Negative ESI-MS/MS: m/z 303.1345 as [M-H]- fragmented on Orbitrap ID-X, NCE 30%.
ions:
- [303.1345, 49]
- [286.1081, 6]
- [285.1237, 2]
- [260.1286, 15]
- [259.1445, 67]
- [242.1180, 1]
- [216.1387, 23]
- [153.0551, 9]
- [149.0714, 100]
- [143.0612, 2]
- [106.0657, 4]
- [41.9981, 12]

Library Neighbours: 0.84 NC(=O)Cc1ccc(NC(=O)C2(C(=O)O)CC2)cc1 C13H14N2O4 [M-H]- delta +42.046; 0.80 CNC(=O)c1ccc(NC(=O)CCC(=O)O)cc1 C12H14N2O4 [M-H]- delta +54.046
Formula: C16H20N2O4
Fragments: 260.1286 C15H18NO3-, 259.1445 C15H19N2O2-, 216.1387 C14H18NO-, 149.0714 C8H9N2O-, 41.9981 CNO-
Diagnostic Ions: 41.9981 = cyanate
Smiles: N(C(=O)C1CCCC(C(=O)O)C1)c1ccc(CC(N)=O)cc1
